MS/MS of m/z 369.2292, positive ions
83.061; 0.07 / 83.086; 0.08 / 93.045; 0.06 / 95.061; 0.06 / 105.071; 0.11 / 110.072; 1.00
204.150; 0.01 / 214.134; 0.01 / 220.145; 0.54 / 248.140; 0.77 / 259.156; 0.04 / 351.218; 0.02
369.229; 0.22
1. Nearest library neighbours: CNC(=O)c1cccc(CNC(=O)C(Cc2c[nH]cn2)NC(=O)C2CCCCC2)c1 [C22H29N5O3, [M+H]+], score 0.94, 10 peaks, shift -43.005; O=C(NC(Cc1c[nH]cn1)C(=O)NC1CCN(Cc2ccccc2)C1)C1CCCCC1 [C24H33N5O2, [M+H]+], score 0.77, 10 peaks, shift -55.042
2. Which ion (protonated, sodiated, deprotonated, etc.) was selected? [M+H]+
3. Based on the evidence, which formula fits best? C21H28N4O2
4. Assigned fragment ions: 248.140 C13H18N3O2+, 220.145 C12H18N3O+, 110.072 C5H8N3+, 105.071 C8H9+, 95.061 C5H7N2+, 93.045 C5H5N2+, 83.086 C6H11+, 83.061 C4H7N2+
5. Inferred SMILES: Cc1ccc(CNC(=O)C(Cc2c[nH]cn2)NC(=O)C2CCCCC2)cc1
6. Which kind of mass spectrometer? Bruker timsTOF Pro 2
7. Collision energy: stepped 20/40/60 eV
8. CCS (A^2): 197.7
